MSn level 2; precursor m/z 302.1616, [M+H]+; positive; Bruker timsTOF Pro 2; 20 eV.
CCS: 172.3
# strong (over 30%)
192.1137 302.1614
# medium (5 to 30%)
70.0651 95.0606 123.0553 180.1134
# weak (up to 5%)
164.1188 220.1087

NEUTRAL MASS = 301.1539
PRECURSOR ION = C15H20N5O2+
FRAGMENTS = 192.1137 C10H14N3O+, 180.1134 C9H14N3O+, 95.0606 C5H7N2+
DIAGNOSTIC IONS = 70.0651 = pyrrolinium (proline/pyrrolidine immonium)
FORMULA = C15H19N5O2
RDBE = 9
GROUPS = amide; pyrrolidine; pyrazole
SMILES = Cc1cnn(CC(=O)N2CCCC2c2noc(C3CC3)n2)c1
